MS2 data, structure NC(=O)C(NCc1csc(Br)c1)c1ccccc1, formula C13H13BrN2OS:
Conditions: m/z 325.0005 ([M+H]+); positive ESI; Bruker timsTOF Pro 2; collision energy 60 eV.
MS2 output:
mz & Rel. Int. \\
96.003 & 1.00 \\
174.922 & 0.49 \\
94.996 & 0.13 \\
69.987 & 0.11 \\
68.979 & 0.05 \\
130.949 & 0.05 \\
106.065 & 0.03 \\
